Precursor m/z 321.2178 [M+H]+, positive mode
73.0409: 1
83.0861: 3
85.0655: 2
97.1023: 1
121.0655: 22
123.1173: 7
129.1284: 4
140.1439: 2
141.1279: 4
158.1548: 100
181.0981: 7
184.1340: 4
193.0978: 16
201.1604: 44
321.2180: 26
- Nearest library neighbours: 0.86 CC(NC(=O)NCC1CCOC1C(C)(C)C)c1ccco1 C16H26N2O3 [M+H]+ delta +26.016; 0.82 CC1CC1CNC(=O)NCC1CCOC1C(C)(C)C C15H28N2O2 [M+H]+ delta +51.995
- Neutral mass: 320.2100
- Anyone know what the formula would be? C18H28N2O3
- Key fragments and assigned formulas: 201.1604 C10H21N2O2+, 193.0978 C10H13N2O2+, 184.1340 C10H18NO2+, 181.0981 C9H13N2O2+, 158.1548 C9H20NO+, 141.1279 C9H17O+, 123.1173 C9H15+, 121.0655 C8H9O+
- Propose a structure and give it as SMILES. CC(NC(=O)NCC1CCOC1C(C)(C)C)c1cccc(O)c1
- Instrument: Bruker timsTOF Pro 2
- Collision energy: 20 eV
- CCS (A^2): 177.6
